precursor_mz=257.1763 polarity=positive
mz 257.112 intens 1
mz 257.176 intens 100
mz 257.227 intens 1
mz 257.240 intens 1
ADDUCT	[M+H]+
CANDIDATE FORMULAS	C15H20N4 (+0.9 ppm), C12H21FN4O (-3.6 ppm)
FORMULA	C15H20N4
PRECURSOR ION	C15H21N4+
INSTRUMENT	Orbitrap ID-X
COLLISION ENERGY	NCE 20%
